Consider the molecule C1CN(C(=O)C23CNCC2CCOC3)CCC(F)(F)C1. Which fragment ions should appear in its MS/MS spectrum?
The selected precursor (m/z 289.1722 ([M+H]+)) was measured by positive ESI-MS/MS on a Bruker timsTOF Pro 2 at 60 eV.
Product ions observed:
* 108.0818 30%
* 97.0658 74% <C6H9O+>
* 94.0657 44% <C6H8N+>
* 93.0585 44%
* 82.0667 100% <C5H8N+>
* 80.0506 32%
* 79.0554 83%
* 77.0399 58%
CCS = 162.9
